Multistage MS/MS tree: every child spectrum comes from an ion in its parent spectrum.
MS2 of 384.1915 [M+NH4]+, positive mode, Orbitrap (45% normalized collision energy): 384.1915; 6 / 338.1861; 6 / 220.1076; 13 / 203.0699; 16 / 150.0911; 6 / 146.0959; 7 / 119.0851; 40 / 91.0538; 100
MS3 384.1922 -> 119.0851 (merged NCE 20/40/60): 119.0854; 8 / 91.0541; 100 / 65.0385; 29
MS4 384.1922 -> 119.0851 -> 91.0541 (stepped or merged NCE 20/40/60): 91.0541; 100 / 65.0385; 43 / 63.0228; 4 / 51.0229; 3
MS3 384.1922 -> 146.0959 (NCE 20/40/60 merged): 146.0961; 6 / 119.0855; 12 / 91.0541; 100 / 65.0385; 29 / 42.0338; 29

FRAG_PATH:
C21H26N3O4+ -(C12H15N3O4)-> C9H11+ -(C2H4)-> C7H7+
- Formula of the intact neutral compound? C21H22N2O4
- What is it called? 5-ETHOXY-2-METHYL-N-[4-(N-METHYLACETAMIDO)PHENYL]-1-BENZOFURAN-3-CARBOXAMIDE
- Write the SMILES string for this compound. CCOc1ccc2oc(C)c(C(=O)Nc3ccc(N(C)C(C)=O)cc3)c2c1
